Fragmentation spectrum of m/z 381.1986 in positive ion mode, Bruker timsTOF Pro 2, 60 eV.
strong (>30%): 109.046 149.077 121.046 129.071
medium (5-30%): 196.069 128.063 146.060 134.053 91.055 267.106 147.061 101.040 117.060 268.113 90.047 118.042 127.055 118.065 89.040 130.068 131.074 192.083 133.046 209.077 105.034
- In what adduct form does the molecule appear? [M+H]+
- exact_mass_neutral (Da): 380.1900
- Formulas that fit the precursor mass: C18H28F4N2S (+1.0 ppm), C23H25FN2O2 (+3.5 ppm), C26H24N2O (+6.5 ppm), C16H30F2N4S2 (+8.8 ppm), C16H30FN2O5P (+9.7 ppm); 61 CHNOPSFCl formulas within 10 ppm
- What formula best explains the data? C23H25FN2O2
- Are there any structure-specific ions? 109.046 = fluorobenzyl
- Identity: N-cyclopropyl-4-({1-[1-(3-fluorophenyl)cyclobutyl]-N-methylformamido}methyl)benzamide
- Structure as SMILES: CN(Cc1ccc(C(=O)NC2CC2)cc1)C(=O)C1(c2cccc(F)c2)CCC1
